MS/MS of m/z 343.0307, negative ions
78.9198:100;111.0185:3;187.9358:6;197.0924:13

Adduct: [M-H]-
Formula: C13H17BrN2O4
Smiles: NC(=O)CC(NC(=O)c1ccc(Br)o1)C1CCOCC1
Instrument: Bruker timsTOF Pro 2
Collision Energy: 40 eV
Ccs: 173.7
